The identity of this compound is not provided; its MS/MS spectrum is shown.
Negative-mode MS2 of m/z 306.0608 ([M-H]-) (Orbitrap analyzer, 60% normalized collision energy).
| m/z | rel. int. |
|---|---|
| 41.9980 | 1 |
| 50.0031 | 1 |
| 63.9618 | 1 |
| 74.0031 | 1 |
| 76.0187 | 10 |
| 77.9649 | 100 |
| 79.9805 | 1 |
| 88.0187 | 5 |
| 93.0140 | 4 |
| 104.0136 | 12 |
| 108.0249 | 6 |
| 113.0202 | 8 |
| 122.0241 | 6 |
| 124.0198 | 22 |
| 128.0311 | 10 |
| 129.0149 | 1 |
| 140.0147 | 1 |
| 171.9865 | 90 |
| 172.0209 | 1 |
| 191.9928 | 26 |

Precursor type [M-H]-; M(neutral) = 306.0608 + 1.0073 = 307.0681 Da.
Only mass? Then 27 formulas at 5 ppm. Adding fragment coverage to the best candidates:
C15H14FNO3S +0.8 ppm, 88%
C8H14FN7OS2 -1.5 ppm, 64%
C12H15F2NO4S -3.0 ppm, 100%
C9H15FN5O2PS +4.1 ppm, 89%
Chosen: C12H15F2NO4S. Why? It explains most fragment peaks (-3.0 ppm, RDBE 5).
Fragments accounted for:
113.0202 C6H3F2-, loss of C6H11NO4S
93.0140 C6H2F-, loss of C6H12FNO4S
77.9649 NO2S-, loss of C12H14F2O2
Bond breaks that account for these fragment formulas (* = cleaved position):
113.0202 *c1ccc(F)cc1F
77.9649 *NS(*)(=O)=O
Identified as CCC(C)(CNS(=O)(=O)c1ccc(F)cc1F)C(=O)O (molecular formula C12H15F2NO4S).
Note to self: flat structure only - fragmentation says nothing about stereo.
